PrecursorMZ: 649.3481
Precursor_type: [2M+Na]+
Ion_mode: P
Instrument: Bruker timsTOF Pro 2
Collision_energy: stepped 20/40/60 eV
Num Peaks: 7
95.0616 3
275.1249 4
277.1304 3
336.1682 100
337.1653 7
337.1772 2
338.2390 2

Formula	C18H23N3O2
Smiles	c1cc2nc(C)ccc2cc1CN1CCCC(O)(CC(N)=O)C1
